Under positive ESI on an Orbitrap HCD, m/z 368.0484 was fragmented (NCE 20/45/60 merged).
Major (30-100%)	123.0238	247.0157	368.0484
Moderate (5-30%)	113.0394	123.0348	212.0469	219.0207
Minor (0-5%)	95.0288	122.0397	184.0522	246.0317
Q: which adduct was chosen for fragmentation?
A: [M+H]+
Q: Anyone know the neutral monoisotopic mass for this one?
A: 367.0411
Q: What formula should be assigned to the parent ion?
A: C20H12ClFNO3+
Q: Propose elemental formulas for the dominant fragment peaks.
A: 123.0238 C7H4FO+
Q: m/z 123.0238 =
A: C7H4FO+
Q: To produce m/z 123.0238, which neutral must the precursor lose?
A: C13H8ClNO2
Q: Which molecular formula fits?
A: C20H11ClFNO3
Q: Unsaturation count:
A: 15
Q: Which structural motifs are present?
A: amide; benzene ring; aryl fluoride; aryl chloride
Q: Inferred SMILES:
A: O=C(Nc1ccc2c(=O)c3cccc(Cl)c3oc2c1)c1cccc(F)c1
